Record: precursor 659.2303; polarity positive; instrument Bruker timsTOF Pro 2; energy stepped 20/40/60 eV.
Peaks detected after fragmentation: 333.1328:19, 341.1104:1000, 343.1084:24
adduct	[2M+Na]+
formula	C17H19FN2OS
